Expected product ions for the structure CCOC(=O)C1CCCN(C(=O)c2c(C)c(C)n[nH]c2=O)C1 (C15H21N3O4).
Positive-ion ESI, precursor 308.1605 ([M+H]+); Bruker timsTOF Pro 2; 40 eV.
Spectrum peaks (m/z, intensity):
mz	I(rel)
77.0391	4
84.0808	3
95.0495	21
112.0762	9
123.0557	4
150.0664	3
151.0507	100
158.1179	3
CCS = 168.1
